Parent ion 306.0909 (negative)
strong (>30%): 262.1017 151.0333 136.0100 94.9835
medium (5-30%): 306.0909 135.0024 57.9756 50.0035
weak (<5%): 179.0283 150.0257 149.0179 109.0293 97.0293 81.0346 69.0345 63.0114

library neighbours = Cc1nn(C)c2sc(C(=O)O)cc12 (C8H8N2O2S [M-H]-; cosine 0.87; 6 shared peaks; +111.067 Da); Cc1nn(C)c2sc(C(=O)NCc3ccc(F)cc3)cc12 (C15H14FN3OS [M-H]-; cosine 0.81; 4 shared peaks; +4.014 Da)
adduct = [M-H]-
candidate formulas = C15H10FN7 (0.0 ppm), C17H13F4N (-0.8 ppm), C14H17N3O3S (-2.9 ppm), C9H20F2NO6P (-4.7 ppm); 23 CHNOPSFCl formulas within 5 ppm
formula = C14H17N3O3S
fragments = 262.1017 C13H16N3OS-; 151.0333 C7H7N2S-; 136.0100 C6H4N2S-; 135.0024 C6H3N2S-; 50.0035 C3N-
smiles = Cc1nn(C)c2sc(C(=O)N3CCC(CC(=O)O)C3)cc12
instrument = Orbitrap ID-X, MSn scans merged into one pseudo-MS2
collision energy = merged NCE 20/30/40/60
